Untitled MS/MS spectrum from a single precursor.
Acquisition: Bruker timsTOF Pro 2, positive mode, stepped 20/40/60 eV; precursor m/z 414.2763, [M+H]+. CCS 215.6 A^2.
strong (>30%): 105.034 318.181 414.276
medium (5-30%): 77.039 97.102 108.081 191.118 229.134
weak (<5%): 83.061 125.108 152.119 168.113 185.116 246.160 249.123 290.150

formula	C24H35N3O3
smiles	CC1CCCC(OC(C)C(=O)NCC2CN(C(=O)c3ccccc3)C3CCN2C3)C1
